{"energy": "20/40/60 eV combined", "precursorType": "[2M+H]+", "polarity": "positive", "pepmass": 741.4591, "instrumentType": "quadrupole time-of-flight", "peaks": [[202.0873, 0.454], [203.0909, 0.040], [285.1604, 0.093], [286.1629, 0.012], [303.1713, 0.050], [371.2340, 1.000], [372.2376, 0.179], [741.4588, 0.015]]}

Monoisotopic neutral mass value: 370.2256. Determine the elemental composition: C22H30N2O3. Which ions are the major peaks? 371.2340 C22H31N2O3+, 285.1604 C17H21N2O2+, 202.0873 C12H12NO2+. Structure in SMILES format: O=C1CCCN1Cc1ccc(C(=O)N2CCC(OC3CCCC3)CC2)cc1.
